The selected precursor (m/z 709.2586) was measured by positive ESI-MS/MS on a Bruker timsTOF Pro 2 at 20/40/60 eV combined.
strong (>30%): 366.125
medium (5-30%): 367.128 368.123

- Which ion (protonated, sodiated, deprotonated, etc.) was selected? [2M+Na]+
- Neutral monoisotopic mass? 343.1354
- Give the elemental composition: C18H21N3O2S
- Main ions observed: 366.125 C18H21N3NaO2S+
